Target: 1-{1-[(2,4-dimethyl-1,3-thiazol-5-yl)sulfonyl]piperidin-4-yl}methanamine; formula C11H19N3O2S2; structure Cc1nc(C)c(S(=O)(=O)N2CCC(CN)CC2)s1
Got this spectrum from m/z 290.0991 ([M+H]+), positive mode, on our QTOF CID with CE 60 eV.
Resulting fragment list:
strong (>30%): 70.9954 98.0967
medium (5-30%): 80.0502 82.0652 96.0814 112.0221 113.0298 138.0387
CCS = 166.9
